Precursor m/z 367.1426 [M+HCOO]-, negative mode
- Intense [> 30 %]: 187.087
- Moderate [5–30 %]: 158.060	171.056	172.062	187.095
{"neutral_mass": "322.1430", "formula": "C18H18N4O2", "smiles": "c1cccc2nc(OC)cc(CNC(=O)NCc3cccnc3)c12", "name": "3-[(2-methoxyquinolin-4-yl)methyl]-1-[(pyridin-3-yl)methyl]urea", "instrument": "Bruker timsTOF Pro 2", "collision_energy": "40 eV", "ccs": "192.4"}
